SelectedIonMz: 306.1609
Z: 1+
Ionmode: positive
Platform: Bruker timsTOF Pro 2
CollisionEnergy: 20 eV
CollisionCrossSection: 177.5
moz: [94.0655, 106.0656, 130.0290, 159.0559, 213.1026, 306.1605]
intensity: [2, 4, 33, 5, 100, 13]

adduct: [M+H]+
formula: C19H19N3O
smiles: N#Cc1ccc(C(=O)N2CCC(Nc3ccccc3)CC2)cc1
